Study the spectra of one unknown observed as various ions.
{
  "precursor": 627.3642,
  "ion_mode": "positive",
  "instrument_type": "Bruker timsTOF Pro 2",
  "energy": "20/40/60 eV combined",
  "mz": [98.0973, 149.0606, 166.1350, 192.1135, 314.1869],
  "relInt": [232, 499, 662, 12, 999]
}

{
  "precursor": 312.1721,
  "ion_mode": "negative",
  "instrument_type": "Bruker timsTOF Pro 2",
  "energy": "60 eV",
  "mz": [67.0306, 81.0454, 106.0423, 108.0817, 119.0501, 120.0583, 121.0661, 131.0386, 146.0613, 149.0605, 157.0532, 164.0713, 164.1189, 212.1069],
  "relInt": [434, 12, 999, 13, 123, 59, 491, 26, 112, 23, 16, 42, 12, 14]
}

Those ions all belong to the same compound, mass 313.1785 from 627.3642 as [2M+H]+, 313.1794 from 312.1721 as [M-H]-.
Elemental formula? C18H23N3O2. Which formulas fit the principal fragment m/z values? from the [2M+H]+ precursor, 314.1869 C18H24N3O2+, 166.1350 C9H16N3+, 149.0606 C9H9O2+, 98.0973 C6H12N+. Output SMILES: CCc1ccc(C(=O)N2CCC(Cn3cccn3)CC2)c(O)c1.
